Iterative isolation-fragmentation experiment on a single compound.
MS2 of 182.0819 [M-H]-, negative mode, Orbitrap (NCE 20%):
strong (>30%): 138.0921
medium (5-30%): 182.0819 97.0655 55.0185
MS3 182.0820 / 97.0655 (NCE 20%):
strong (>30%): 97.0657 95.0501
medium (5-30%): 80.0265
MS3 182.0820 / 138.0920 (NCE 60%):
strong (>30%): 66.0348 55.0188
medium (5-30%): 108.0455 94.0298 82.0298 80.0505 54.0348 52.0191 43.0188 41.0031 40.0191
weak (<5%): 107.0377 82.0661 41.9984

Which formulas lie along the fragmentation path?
C9H12NO3-, minus CO2 gives C8H12NO-
Formula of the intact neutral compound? C9H13NO3
Proposed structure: c1(CC(C)C)nc(C)c(C(=O)O)o1
